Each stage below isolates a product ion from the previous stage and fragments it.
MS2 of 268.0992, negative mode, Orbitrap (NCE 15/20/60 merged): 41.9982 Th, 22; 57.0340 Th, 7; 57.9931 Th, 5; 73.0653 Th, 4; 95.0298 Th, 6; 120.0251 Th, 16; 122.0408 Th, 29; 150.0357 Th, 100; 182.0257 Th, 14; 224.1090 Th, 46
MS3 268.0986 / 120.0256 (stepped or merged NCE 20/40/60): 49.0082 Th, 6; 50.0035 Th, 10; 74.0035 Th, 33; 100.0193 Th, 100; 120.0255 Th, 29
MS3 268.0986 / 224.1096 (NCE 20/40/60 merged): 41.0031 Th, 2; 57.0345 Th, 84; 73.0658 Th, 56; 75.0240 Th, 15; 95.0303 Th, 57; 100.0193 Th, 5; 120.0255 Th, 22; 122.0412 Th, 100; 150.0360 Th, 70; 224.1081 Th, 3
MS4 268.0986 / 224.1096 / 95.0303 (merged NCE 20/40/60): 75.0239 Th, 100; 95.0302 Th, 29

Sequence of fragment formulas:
C13H15FNO4-, minus C6H12O4 gives C7H3FN-
C13H15FNO4-, minus CO2 gives C12H15FNO2-, minus C6H11NO2 gives C6H4F-
{"adduct": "[M-H]-", "formula": "C13H16FNO4", "smiles": "CC(C)(C)OC(=O)NC(C(=O)O)c1cccc(F)c1", "name": "boc-(r)-2-amino-2-(3-fluorophenyl)acetic acid"}
